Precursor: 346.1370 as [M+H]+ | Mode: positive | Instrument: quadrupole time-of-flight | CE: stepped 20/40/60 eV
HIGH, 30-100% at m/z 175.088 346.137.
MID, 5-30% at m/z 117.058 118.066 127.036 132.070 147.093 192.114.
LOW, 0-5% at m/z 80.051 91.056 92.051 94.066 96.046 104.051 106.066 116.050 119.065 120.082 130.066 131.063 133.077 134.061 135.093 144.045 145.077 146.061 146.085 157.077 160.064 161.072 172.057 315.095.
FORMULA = C18H17F2N3O2
NAME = 2-(2,4-difluorophenyl)-N-[(2S,3R)-1-methyl-5-oxo-2-(pyridin-3-yl)pyrrolidin-3-yl]acetamide
SMILES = CN1C(=O)CC(NC(=O)Cc2ccc(F)cc2F)C1c1cccnc1
